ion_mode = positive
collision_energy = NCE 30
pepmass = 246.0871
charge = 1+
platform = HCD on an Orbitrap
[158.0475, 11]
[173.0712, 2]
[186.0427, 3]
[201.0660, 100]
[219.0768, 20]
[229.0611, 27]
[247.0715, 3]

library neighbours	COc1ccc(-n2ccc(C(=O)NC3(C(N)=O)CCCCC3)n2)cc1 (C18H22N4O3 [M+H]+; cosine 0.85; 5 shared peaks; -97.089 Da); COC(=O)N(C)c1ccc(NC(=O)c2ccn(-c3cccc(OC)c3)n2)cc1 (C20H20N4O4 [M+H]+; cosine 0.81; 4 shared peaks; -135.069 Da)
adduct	[M+H]+
formula	C12H11N3O3
precursor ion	C12H12N3O3+
rdbe	9
groups	amide; methoxy; pyridine
name	Dipyrimicin B
smiles	COc1cc(C(N)=O)nc(-c2ccccn2)c1O
